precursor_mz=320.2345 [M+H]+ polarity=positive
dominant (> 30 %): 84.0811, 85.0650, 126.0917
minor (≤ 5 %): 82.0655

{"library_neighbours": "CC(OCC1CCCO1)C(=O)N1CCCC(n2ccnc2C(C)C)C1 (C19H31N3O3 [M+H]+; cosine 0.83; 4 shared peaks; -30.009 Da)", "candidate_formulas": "C17H34ClNO2 (-1.8 ppm), C18H29N3O2 (+3.9 ppm), C23H29N (-8.7 ppm), C11H26FN9O (+8.7 ppm); 10 CHNOPSFCl formulas within 10 ppm", "formula": "C18H29N3O2", "fragments": "126.0917 C7H12NO+; 85.0650 C5H9O+; 84.0811 C5H10N+", "smiles": "C1CCN(C(=O)CC2(OC)CCC2)C1Cn1ccnc1C(C)C", "instrument": "Bruker timsTOF Pro 2", "collision_energy": "60 eV", "ccs": "174.9"}
